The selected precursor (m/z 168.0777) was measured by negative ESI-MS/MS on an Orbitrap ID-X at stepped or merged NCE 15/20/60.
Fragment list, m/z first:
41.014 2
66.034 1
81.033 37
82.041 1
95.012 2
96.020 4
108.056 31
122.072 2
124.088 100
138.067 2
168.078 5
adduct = [M-H]-
neutral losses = CO2 (carbon dioxide) to 124.088
formula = C7H11N3O2
groups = carboxylic acid
smiles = C(=O)(O)C(c1ncn[nH]1)C(C)C
